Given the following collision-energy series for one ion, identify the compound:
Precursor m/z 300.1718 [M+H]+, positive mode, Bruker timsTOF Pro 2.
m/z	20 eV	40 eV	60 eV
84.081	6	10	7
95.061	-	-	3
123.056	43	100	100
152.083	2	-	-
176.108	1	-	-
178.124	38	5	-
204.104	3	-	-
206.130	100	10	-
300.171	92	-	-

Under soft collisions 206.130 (C11H16N3O+) leads; under hard collisions 123.056 (C6H7N2O+) leads.
Peak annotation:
206.130 C11H16N3O+; 178.124 C11H16NO+; 123.056 C6H7N2O+; 84.081 C5H10N+
Predicted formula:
C17H21N3O2
Which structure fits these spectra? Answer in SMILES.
Cc1[nH]nc(C(=O)N2CCCC2COc2ccccc2)c1C
